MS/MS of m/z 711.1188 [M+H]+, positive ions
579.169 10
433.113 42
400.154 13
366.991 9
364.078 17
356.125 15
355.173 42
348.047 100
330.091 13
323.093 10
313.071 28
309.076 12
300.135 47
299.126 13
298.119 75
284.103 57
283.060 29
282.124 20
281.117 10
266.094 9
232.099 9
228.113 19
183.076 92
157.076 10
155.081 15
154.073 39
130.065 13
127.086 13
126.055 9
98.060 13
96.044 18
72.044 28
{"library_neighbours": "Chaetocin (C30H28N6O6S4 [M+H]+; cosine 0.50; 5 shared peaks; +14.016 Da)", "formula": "C31H30N6O6S4", "diagnostic_ions": "130.065 = indolylmethyl (quinolinium)", "name": "Chetomin", "smiles": "CN1C(=O)C2(Cc3cn(C45CC67SSC(CO)(C(=O)N6C4Nc4ccccc45)N(C)C7=O)c4ccccc34)SSC1(CO)C(=O)N2C", "main_genus": "Chaetomium", "instrument": "Orbitrap ID-X", "collision_energy": "NCE 15/20/60 merged"}
